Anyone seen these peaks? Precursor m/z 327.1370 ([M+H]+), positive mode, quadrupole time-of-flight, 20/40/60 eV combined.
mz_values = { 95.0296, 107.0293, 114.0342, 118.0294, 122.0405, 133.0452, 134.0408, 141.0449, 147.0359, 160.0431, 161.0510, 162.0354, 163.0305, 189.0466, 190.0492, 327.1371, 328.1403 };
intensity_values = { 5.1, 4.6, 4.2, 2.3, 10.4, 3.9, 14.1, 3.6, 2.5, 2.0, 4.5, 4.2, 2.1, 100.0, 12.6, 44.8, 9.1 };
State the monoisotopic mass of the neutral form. 326.1291. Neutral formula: C16H15FN6O. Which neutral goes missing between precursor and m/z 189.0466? C6H10N4. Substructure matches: amide, benzene ring, pyrazole, aryl fluoride. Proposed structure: Cn1c(NC(=O)c2cnn(-c3ccccc3F)c2)nnc1C1CC1.
